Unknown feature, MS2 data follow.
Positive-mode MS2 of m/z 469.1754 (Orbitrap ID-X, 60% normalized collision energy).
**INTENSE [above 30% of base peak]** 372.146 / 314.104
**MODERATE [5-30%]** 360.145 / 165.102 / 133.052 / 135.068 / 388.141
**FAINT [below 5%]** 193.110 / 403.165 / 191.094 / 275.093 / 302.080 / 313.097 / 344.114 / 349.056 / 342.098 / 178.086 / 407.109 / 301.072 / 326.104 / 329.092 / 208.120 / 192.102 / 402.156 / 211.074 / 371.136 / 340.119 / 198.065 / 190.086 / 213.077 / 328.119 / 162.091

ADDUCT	[M+H]+
FORMULA	C23H25ClN6O3
SMILES	CNC(=O)c1ccccc1Nc1nc(Nc2ccc(N3CCOCC3)cc2OC)ncc1Cl
